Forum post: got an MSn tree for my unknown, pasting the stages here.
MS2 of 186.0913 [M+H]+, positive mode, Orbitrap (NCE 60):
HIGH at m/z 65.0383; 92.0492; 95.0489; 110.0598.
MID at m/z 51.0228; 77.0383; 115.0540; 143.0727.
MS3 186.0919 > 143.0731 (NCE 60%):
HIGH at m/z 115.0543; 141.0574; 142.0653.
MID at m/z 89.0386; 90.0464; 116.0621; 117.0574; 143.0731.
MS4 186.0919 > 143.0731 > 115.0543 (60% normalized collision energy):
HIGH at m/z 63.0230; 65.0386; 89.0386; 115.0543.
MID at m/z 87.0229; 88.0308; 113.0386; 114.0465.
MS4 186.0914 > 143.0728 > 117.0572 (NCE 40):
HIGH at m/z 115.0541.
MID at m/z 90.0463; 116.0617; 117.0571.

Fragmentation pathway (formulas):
C12H12NO+ -(C2H3O)-> C10H9N+ -(CH2N)-> C9H7+
C12H12NO+ -(C2H3O)-> C10H9N+ -(C2H2)-> C8H7N+
FORMULA	C12H11NO
CLASS	Hydropyridines
SMILES	n1(-c2ccccc2)cc(C)ccc1=O
NAME	Pirfenidone
